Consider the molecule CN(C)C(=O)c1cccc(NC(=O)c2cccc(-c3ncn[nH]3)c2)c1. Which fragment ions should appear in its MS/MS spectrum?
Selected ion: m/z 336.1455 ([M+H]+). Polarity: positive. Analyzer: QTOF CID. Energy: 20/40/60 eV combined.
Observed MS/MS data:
# | mass | rel. int.
1 | 291.088 | 100
2 | 172.051 | 44
3 | 144.056 | 28
4 | 336.146 | 17
5 | 261.078 | 15
6 | 263.093 | 8
7 | 117.045 | 5
8 | 245.083 | 4
9 | 235.077 | 4
10 | 90.035 | 3
11 | 221.070 | 2
12 | 248.070 | 2
